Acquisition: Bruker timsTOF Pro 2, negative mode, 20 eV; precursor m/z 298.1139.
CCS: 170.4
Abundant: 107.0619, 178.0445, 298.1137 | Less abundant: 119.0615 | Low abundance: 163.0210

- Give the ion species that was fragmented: [M-H]-
- What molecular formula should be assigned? C15H17N5S
- What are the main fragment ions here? 178.0445 C8H8N3S-; 119.0615 C7H7N2-; 107.0619 C6H7N2-
- Sum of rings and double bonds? 10
- Predicted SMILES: CCc1cc2c(N3CCCC3c3ccn[nH]3)ncnc2s1
